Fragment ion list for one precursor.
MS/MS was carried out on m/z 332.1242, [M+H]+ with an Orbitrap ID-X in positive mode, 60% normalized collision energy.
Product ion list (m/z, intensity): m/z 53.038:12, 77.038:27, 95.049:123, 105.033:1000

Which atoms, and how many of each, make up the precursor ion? C16H18N3O5+
Peak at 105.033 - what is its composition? C7H5O+
If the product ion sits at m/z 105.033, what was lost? C9H13N3O4
Characteristic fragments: 105.033 = benzoyl, 77.038 = phenyl
Predicted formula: C16H17N3O5
Ring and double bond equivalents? 10
Structure, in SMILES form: O=C(Nc1ccn(C2CC(O)C(CO)O2)c(=O)n1)c1ccccc1
Compound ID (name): N4-Benzoyl-2'-deoxycytidine
